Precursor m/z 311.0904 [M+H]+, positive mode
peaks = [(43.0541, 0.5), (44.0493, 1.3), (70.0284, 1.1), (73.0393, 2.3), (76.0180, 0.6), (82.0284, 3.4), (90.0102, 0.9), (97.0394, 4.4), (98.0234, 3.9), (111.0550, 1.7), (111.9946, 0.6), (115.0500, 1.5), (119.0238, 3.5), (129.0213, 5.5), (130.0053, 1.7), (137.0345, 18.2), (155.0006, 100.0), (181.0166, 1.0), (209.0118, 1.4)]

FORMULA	C13H15ClN4O3
FRAGMENTS	155.0006 C6H4ClN2O+, 137.0345 C6H5N2O2+, 129.0213 C5H6ClN2+
SMILES	CC(C)N1C(=O)CC(NC(=O)Nc2cncc(Cl)c2)C1=O
INSTRUMENT	Orbitrap ID-X
COLLISION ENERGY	NCE 60%
